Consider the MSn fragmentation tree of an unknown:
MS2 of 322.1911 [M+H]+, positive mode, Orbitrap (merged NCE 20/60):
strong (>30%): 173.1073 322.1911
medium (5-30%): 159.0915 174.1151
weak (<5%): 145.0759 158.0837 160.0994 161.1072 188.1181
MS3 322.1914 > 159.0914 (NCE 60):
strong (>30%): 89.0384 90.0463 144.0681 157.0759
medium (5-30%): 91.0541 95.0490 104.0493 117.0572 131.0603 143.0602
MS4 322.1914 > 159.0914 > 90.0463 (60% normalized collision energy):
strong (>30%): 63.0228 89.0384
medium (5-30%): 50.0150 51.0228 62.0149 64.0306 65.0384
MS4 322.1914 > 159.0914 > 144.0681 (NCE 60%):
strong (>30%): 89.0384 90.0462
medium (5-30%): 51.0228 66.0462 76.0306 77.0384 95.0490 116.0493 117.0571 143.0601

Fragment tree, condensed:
C20H24N3O+ -(C10H13NO)-> C10H11N2+ -(C3H5N2)-> C7H6+
C20H24N3O+ -(C10H13NO)-> C10H11N2+ -(CH3)-> C9H8N2+
- What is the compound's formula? C20H23N3O
- Structure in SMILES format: CCc1nc2cc(CNC(=O)Cc3ccccc3C)ccc2n1C
- Which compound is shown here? N-[(2-ETHYL-1-METHYL-1H-1,3-BENZODIAZOL-5-YL)METHYL]-2-(2-METHYLPHENYL)ACETAMIDE
